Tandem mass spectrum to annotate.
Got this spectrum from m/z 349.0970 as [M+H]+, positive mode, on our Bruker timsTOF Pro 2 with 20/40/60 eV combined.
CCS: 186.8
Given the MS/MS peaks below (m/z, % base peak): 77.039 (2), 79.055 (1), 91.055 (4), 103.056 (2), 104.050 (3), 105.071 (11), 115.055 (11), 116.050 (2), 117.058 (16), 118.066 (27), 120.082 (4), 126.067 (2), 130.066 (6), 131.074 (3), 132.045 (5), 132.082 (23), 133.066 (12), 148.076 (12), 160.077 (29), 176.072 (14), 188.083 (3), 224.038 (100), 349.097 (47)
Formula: C15H16N4O4S
Smiles: O=C1CCCc2cc(S(=O)(=O)Nc3nnc(C4CC4)o3)ccc2N1
